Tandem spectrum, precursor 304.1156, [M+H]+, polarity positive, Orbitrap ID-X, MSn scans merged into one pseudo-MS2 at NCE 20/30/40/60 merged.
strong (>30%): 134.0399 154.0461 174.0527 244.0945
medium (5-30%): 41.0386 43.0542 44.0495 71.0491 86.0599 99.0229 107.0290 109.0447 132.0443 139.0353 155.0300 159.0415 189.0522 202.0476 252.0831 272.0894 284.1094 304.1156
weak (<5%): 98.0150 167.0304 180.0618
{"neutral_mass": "303.1082", "formula": "C14H16F3NO3", "fragments": "284.1094 C14H16F2NO3+, 272.0894 C13H13F3NO2+, 244.0945 C12H13F3NO+, 174.0527 C8H7F3N+, 159.0415 C8H6F3+, 107.0290 C7H4F+, 86.0599 C4H8NO+, 43.0542 C3H7+", "groups": "amide; alcohol; methoxy; benzene ring; trifluoromethyl", "smiles": "COC(C(=O)NC1CC(O)C1)c1ccccc1C(F)(F)F"}
